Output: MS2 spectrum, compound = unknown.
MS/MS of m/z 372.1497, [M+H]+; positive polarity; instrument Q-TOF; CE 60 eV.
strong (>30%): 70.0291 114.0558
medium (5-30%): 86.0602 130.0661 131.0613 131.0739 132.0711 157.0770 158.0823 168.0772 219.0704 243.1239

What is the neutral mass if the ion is [M+H]+? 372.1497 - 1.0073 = 371.1424 Da.
formula_candidates=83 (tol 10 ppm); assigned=C18H21N5O2S; error=+2.2 ppm; rdbe=11
Going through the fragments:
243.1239 C13H15N4O+, loss of C5H7NOS
219.0704 C10H11N4S+, loss of C8H11NO2
86.0602 C4H8NO+, loss of C14H14N4OS
70.0291 C3H4NO+, loss of C15H18N4OS
Here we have 2-{[4-(2-methylphenyl)-5-(morpholin-4-yl)-4H-1,2,4-triazol-3-yl]sulfanyl}-N-(prop-2-yn-1-yl)acetamide, C18H21N5O2S, whose SMILES is C#CCNC(=O)CSc1nnc(N2CCOCC2)n1-c1ccccc1C.
